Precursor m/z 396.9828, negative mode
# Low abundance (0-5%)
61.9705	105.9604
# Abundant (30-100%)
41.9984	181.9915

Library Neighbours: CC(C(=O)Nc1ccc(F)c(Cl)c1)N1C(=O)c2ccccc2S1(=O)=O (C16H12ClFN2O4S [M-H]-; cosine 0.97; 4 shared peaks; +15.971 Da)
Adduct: [M-H]-
Neutral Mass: 397.9895
Formula: C16H12Cl2N2O4S
Fragments: 181.9915 C7H4NO3S-, 41.9984 CNO-
Smiles: O=C(CCN1C(=O)c2ccccc2S1(=O)=O)Nc1cc(Cl)ccc1Cl
Instrument: Orbitrap ID-X, MSn scans merged into one pseudo-MS2
Collision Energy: NCE 15/20/40/60 merged
